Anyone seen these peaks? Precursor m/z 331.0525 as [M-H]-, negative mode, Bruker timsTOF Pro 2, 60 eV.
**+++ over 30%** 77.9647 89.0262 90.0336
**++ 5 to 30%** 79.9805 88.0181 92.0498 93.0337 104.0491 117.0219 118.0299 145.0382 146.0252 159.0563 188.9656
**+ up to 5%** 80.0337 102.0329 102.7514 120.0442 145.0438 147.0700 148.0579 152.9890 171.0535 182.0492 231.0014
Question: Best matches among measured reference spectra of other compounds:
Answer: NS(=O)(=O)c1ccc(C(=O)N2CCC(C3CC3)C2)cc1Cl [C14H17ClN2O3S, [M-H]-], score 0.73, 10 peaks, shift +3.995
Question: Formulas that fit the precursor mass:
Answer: C13H17ClN2O4S (+0.1 ppm), C10H15ClF6O3 (-4.9 ppm), C12H14FN2O6P (+7.3 ppm), C12H12N8S2 (-8.6 ppm); 101 CHNOPSFCl formulas within 10 ppm
Question: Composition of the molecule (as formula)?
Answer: C13H17ClN2O4S
Question: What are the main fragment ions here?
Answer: 231.0014 C8H8ClN2O2S-; 93.0337 C6H5O-; 92.0498 C6H6N-; 79.9805 H2NO2S-; 77.9647 NO2S-
Question: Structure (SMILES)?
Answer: O=S(N)(=O)c1ccc(C(=O)N(C)CC2CCCO2)c(Cl)c1
